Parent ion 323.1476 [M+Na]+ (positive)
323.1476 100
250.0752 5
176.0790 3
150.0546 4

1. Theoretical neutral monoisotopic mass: 300.1586
2. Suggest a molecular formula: C16H20N4O2
3. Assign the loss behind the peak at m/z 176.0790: C9H9NO
4. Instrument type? Orbitrap ID-X
5. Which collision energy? NCE 20
